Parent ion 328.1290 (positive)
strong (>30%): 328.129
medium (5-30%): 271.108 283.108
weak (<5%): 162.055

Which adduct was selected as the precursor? [M+H]+
If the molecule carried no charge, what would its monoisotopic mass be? 327.1219
Formula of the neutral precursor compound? C17H17N3O4
Formula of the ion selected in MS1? C17H18N3O4+
Fragment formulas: 283.108 C16H15N2O3+; 271.108 C15H15N2O3+; 162.055 C9H8NO2+
Mass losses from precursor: CH3NO (formamide (or NH3 + CO)) to 283.108
Annotated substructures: amide, benzene ring, pyridine
Putative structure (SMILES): NC(=O)COc1ccc(NC(=O)c2cc(C3CC3)[nH]c(=O)c2)cc1
MS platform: Orbitrap ID-X
Energy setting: NCE 20
